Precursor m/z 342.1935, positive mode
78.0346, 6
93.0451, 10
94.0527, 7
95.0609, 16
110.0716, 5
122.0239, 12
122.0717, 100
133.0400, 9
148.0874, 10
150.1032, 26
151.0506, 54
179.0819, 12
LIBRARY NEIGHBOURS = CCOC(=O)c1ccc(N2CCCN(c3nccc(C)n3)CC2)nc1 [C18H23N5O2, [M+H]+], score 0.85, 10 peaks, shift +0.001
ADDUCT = [M+H]+
CANDIDATE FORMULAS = C18H23N5O2 (+3.1 ppm), C13H29FN3O4P (-5.1 ppm), C15H27N5O2S (-6.8 ppm); 30 CHNOPSFCl formulas within 10 ppm
FORMULA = C18H23N5O2
FRAGMENTS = 179.0819 C9H11N2O2+; 151.0506 C7H7N2O2+; 150.1032 C8H12N3+; 122.0717 C6H8N3+; 95.0609 C5H7N2+
SMILES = CCOC(=O)c1ccc(N2CCCN(c3ccc(C)nn3)CC2)nc1
INSTRUMENT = Bruker timsTOF Pro 2
COLLISION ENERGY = 60 eV
CCS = 177.7
